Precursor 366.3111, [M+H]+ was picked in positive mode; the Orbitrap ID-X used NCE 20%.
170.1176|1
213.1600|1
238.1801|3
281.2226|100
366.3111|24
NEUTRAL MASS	365.3042
CANDIDATE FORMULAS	C21H39N3O2 (-1.1 ppm), C16H40ClN7 (+1.2 ppm), C14H39N9S (-3.0 ppm); 5 CHNOPSFCl formulas within 5 ppm
FORMULA	C21H39N3O2
PRECURSOR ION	C21H40N3O2+
FRAGMENTS	281.2226 C16H29N2O2+; 238.1801 C14H24NO2+
NEUTRAL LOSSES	C5H11N (piperidine) to 281.2226
SMILES	N1(C2(CNC(=O)C(CC)OC3CCCC3)CCN(C)CC2)CCCCC1
